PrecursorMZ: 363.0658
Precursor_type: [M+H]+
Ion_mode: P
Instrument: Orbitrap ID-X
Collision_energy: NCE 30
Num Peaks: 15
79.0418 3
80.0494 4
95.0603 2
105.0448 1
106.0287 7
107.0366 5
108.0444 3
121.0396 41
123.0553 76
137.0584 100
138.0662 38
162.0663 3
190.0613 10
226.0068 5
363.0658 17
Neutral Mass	362.0582
Formula	C16H12ClFN4O3
Class	Phenylpyrrolidines
Smiles	O=C(NNC1CC(=O)N(c2ccc(F)c(Cl)c2)C1=O)c1ccncc1
